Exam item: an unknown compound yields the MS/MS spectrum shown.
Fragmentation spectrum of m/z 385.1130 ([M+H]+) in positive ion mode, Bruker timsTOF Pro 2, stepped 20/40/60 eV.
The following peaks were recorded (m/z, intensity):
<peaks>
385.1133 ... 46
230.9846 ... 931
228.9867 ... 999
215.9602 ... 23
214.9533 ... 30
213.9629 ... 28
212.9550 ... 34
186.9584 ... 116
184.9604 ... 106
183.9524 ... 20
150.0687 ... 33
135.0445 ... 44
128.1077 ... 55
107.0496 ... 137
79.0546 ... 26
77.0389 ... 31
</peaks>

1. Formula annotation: C17H25BrN2O3
2. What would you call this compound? [(2-bromo-4,5-dimethoxyphenyl)methyl][(4-cyclopropylmorpholin-2-yl)methyl]amine
3. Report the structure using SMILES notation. COc1cc(Br)c(CNCC2CN(C3CC3)CCO2)cc1OC
